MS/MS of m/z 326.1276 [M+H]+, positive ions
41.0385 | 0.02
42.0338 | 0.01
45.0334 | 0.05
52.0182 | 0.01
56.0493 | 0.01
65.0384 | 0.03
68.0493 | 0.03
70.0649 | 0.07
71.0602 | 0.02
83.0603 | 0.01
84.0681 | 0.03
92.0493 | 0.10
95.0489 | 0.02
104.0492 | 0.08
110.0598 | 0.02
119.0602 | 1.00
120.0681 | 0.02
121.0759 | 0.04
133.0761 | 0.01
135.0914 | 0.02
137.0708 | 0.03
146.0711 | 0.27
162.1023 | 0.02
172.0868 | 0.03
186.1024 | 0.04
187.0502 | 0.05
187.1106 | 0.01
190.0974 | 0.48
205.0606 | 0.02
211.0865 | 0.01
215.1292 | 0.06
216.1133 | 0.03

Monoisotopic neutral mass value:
325.1209
Give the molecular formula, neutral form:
C13H19N5O3S
Formula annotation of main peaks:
215.1292 C12H15N4+, 190.0974 C10H12N3O+, 186.1024 C11H12N3+, 146.0711 C8H8N3+, 121.0759 C7H9N2+, 119.0602 C7H7N2+, 104.0492 C7H6N+, 70.0649 C4H8N+
Ring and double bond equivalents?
7
Instrument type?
Orbitrap ID-X
Energy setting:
NCE 60
